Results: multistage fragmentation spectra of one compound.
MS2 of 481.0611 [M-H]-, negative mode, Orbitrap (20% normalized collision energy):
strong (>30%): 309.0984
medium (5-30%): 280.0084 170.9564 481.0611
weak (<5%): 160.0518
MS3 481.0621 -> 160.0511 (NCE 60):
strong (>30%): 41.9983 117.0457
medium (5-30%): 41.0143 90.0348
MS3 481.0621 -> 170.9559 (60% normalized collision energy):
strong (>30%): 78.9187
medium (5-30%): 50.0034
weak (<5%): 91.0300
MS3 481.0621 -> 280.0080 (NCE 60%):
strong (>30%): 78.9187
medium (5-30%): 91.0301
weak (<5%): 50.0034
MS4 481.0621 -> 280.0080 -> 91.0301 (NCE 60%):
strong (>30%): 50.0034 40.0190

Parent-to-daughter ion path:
C21H18BrN6O3- -(C13H12BrN3O2)-> C8H6N3O-
C21H18BrN6O3- -(C16H14N4O3)-> C5H4BrN2-
C21H18BrN6O3- -(C10H7N3O2)-> C11H11BrN3O- -(C6H8BrNO)-> C5H3N2-
Write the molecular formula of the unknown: C21H19BrN6O3
Which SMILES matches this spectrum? NC(=O)c1nn(CC(=O)N2C(C(=O)Nc3cccc(Br)n3)CC3CC32)c2ccccc12
Name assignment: Complement factor D-IN-1
